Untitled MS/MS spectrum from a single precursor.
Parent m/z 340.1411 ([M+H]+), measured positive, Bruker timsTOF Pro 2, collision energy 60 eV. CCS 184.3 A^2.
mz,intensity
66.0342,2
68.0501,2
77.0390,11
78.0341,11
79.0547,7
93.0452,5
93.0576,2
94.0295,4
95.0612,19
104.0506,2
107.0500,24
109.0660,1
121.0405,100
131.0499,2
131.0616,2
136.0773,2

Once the [M+H]+ adduct is accounted for, M = 340.1411 - 1.0073 = 339.1338 Da.
Formula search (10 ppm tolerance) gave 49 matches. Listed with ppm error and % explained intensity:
C14H18FN5O4 -1.4 ppm, 100%
C17H17N5O3 +2.0 ppm, 100%
C15H19F2N5S +2.7 ppm, 100%
C15H22N3O4P -2.9 ppm, 100%
C16H22ClN3O3 -3.4 ppm, 100%
Result: C17H17N5O3 (+2.0 ppm, RDBE 12). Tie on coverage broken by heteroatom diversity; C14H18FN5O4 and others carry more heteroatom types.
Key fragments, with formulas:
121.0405 C6H5N2O+, loss of C11H13N3O2
107.0500 C7H7O+, loss of C10H11N5O2
95.0612 C5H7N2+, loss of C12H11N3O3
93.0452 C5H5N2+, loss of C12H13N3O3
79.0547 C6H7+, loss of C11H11N5O3
78.0341 C5H4N+, loss of C12H14N4O3
77.0390 C6H5+, loss of C11H13N5O3; phenyl
Spectrum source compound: COc1ccccc1C(NC(=O)Nc1cccnc1)c1noc(C)n1, C17H17N5O3.
